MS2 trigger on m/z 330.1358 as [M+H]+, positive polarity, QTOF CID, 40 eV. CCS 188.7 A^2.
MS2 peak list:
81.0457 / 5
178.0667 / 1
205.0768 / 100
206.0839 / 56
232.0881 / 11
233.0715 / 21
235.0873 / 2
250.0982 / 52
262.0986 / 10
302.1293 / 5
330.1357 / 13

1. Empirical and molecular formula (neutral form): C19H15N5O
2. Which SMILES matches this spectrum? O=C(NCc1cc[nH]n1)c1cc(-c2ccncc2)nc2ccccc12
3. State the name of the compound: N-[(1H-pyrazol-3-yl)methyl]-2-(pyridin-4-yl)quinoline-4-carboxamide
